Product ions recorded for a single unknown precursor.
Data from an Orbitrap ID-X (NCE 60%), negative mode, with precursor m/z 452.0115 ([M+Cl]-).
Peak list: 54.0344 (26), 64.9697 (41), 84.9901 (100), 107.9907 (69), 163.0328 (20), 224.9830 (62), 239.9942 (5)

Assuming [M+Cl]-, subtracting the adduct gives 452.0115 - 34.9694 = 417.0421 Da for the neutral.
5 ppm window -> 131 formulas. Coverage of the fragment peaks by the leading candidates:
C10H15F3N7O2PS2 +0.6 ppm, 100%
C10H17Cl2F4N5O2S +1.2 ppm, 100%
C16H14F3N3O3S2 -1.8 ppm, 100%
Result: C16H14F3N3O3S2 (-1.8 ppm, RDBE 10). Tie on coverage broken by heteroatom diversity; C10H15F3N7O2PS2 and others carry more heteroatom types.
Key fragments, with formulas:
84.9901 CF3O-, loss of C15H14ClN3O2S2
64.9697 HO2S-, loss of C16H13ClF3N3OS
Give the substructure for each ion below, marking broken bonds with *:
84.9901 *OC(F)(F)F
It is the C16H14F3N3O3S2 compound drawn as c1ccsc1-c1cc(CNS(=O)(=O)c2ccc(OC(F)(F)F)cc2)n(C)n1.
